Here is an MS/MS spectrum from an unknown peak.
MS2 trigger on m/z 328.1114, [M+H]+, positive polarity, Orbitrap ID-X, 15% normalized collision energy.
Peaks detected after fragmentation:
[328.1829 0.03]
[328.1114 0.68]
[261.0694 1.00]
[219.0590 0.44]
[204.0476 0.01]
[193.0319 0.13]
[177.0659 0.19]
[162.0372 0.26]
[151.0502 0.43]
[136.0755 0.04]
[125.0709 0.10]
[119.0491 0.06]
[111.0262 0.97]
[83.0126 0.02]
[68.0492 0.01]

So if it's [M+H]+, the molecule itself is 328.1114 - 1.0073 = 327.1041 Da.
Filtering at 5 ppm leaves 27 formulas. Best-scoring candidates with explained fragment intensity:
C17H17N3O2S -0.1 ppm, 100%
C8H19FN7O2PS -0.4 ppm, 100%
C9H19ClFN7OS -1.0 ppm, 79%
C11H23Cl2N5S -3.1 ppm, 66%
C14H18FN3O3S -3.6 ppm, 100%
Tie-break: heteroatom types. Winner C17H17N3O2S (-0.1 ppm, RDBE 11); runner-up C14H18FN3O3S needs more element kinds.
Fragment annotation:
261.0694 C13H13N2O2S+, loss of C4H5N
219.0590 C11H11N2OS+, loss of C6H7NO
177.0659 C9H9N2O2+, loss of C8H9NS
162.0372 C9H8NS+, loss of C8H10N2O2
151.0502 C7H7N2O2+, loss of C10H11NS
125.0709 C6H9N2O+, loss of C11H9NOS
111.0262 C6H7S+, loss of C11H11N3O2
Substructures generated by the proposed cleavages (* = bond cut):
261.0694 *C(CC(=O)Nc1ccc(OC)nc1)c1ccsc1
219.0590 *NC(=O)CC(c1ccsc1)n1cccc1
177.0659 *C(*)CC(=O)Nc1ccc(OC)nc1
162.0372 *C(c1ccsc1)n1cccc1
Output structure COc1ccc(NC(=O)CC(c2ccsc2)n2cccc2)cn1, formula C17H17N3O2S.
